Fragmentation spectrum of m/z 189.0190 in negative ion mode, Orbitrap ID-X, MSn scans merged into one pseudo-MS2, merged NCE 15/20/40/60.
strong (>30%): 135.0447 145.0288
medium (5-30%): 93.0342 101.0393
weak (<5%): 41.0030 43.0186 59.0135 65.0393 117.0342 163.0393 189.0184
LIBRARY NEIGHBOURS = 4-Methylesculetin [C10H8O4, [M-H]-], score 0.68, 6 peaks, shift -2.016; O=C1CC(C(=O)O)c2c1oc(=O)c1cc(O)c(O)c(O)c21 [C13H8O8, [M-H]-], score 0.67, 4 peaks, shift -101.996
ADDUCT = [M-H]-
FORMULA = C10H6O4
SMILES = O=C(O)c1cc(=O)c2ccccc2o1
NAME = chromocarb
